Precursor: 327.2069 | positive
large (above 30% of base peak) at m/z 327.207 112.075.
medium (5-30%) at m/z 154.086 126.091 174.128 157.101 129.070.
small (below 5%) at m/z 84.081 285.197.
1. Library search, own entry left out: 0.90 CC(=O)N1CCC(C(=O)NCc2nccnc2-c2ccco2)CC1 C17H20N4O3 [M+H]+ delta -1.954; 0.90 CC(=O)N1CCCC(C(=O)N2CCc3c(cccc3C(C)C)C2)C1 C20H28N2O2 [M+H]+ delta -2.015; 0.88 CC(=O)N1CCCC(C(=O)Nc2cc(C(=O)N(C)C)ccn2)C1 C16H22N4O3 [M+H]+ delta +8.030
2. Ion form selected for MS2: [M+H]+
3. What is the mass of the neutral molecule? 326.1994
4. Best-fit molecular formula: C20H26N2O2
5. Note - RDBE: 9
6. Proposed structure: CC(=O)N1CCC(C(=O)N2CC3(CC(c4ccccc4)C3)C2)CC1
7. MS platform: Orbitrap ID-X
8. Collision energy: NCE 20
